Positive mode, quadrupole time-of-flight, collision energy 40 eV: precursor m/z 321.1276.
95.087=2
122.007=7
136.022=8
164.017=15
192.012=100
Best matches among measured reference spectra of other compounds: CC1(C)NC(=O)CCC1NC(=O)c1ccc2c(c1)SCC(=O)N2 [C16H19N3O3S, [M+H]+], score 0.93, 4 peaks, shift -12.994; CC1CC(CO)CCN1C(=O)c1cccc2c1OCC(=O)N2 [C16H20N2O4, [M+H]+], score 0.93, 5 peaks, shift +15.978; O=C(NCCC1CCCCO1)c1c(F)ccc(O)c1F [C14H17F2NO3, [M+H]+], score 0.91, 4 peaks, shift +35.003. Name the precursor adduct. [M+H]+. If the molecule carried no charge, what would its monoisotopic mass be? 320.1195. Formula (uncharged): C16H20N2O3S. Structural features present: amide; lactam; thioether; benzene ring. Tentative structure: CC1(C)CCC(CNC(=O)c2ccc3c(c2)SCC(=O)N3)O1.
